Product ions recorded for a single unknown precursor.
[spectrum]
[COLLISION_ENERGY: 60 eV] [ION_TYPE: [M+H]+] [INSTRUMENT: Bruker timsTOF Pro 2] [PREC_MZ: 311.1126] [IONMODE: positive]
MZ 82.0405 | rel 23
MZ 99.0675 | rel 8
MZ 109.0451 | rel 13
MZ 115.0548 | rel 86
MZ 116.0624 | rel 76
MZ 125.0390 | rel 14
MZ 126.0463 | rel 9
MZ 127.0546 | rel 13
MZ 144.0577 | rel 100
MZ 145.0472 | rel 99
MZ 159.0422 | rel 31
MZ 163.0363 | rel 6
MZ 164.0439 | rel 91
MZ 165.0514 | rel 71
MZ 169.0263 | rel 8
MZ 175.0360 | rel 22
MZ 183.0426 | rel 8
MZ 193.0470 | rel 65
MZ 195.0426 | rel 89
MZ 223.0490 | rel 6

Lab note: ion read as [M+H]+, so M = 311.1126 - 1.0073 = 310.1053 Da.
Candidates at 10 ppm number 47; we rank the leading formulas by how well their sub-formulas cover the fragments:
C9H11FN10O2 +0.9 ppm, 100%
C14H13F3N4O +3.8 ppm, 100%
C16H14N4O3 -4.1 ppm, 98%
C12H10N10O +4.6 ppm, 98%
Coverage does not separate C14H13F3N4O from C9H11FN10O2; the formula is C14H13F3N4O (+3.8 ppm, RDBE 9).
Breaking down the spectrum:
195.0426 C11H6F3+, loss of C3H8N4O
193.0470 C11H7F2O+, loss of C3H7FN4
183.0426 C10H6F3+, loss of C4H8N4O
165.0514 C10H7F2+, loss of C4H7FN4O
159.0422 C8H6F3+, loss of C6H8N4O
127.0546 C10H7+, loss of C4H7F3N4O
125.0390 C10H5+, loss of C4H9F3N4O
115.0548 C9H7+, loss of C5H7F3N4O
109.0451 C7H6F+, loss of C7H8F2N4O
Spectrum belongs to N-[(4H-1,2,4-triazol-3-yl)methyl]-2-[3-(trifluoromethyl)phenyl]cyclopropane-1-carboxamide (C14H13F3N4O); structure given as O=C(NCc1nnc[nH]1)C1CC1c1cccc(C(F)(F)F)c1.
